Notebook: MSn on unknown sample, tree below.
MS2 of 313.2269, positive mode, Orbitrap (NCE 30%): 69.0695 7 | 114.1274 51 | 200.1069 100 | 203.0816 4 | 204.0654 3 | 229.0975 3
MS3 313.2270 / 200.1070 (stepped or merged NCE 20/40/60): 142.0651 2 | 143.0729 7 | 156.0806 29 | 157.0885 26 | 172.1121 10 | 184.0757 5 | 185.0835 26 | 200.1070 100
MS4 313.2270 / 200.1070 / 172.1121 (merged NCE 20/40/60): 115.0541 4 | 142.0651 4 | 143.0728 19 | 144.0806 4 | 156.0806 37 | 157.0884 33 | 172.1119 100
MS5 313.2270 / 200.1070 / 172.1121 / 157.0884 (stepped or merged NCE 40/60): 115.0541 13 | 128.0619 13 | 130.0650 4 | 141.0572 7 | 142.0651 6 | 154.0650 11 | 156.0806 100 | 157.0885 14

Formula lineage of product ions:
C20H29N2O+, minus C7H15N gives C13H14NO+, minus CO gives C12H14N+, minus CH3 gives C11H11N+
ADDUCT	[M+H]+
FORMULA	C20H28N2O
SMILES	CCc1ccc2[nH]c(C)c(CN3CCCCC3CC)c(=O)c2c1
